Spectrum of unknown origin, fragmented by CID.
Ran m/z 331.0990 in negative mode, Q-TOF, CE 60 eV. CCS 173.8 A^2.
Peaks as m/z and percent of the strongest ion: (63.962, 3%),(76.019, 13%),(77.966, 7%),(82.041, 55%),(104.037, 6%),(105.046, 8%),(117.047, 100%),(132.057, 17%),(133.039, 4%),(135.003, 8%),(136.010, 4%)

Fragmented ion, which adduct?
[M-H]-
Assigned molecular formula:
C14H16N6O2S
Annotation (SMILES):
Cc1nc2n(n1)CCCC2NS(=O)(=O)c1cnc(C)c(C#N)c1
